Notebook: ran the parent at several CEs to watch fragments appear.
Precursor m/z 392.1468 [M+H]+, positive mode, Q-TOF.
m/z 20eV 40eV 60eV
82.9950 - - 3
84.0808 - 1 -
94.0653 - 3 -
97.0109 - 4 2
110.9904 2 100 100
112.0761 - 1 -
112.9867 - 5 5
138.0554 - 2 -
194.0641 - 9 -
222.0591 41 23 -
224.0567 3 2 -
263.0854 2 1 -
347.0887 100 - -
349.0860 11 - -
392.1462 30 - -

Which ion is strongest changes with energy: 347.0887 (C17H19N2O2S2+) at the low end, 110.9904 (C5H3OS+) at the high end.
Fragments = 347.0887 C17H19N2O2S2+, 222.0591 C11H12NO2S+, 110.9904 C5H3OS+
Formula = C19H25N3O2S2
Smiles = CN(C)C(CNC(=O)C1CCCN(C(=O)c2cccs2)C1)c1cccs1
